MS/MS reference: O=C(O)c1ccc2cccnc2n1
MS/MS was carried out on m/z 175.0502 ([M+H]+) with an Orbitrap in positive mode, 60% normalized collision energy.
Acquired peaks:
         m/z    Intensity
      75.023            4
      92.049           41
     102.034           24
     120.044           51
     121.039            2
     129.044          100
     147.055           67
